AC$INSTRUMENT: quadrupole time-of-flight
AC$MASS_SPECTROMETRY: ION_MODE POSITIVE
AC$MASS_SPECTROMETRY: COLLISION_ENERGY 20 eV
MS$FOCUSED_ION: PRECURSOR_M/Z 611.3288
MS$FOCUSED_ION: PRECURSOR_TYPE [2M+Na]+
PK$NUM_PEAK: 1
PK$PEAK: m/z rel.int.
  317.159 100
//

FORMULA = C14H22N4O3
PRECURSOR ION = C28H44N8NaO6+
FRAGMENTS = 317.159 C14H22N4NaO3+
